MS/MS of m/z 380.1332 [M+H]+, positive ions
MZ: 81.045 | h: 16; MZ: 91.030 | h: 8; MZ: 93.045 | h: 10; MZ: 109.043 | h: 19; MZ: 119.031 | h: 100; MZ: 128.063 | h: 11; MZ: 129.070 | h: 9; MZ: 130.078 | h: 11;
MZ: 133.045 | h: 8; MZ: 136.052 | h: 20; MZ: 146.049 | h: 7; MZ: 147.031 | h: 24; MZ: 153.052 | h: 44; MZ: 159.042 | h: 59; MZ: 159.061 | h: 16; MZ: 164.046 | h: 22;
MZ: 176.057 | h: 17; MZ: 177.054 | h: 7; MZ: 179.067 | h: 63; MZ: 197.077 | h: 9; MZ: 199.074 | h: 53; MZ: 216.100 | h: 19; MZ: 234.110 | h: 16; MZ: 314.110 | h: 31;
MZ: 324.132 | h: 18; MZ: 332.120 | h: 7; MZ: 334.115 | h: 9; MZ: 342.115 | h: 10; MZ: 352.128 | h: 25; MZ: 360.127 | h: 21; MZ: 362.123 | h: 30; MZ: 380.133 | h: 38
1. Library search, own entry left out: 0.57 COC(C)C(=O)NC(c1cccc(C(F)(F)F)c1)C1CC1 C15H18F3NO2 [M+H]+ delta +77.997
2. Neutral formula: C17H16F3N5O2
3. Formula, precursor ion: C17H17F3N5O2+
4. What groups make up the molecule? amide; alcohol; benzene ring; pyridine; trifluoromethyl
5. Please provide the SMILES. O=C(NCC(CO)Cc1ccc(C(F)(F)F)cc1)c1ccc2[nH]nnc2n1
6. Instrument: Bruker timsTOF Pro 2
7. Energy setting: stepped 20/40/60 eV
8. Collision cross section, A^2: 183.1
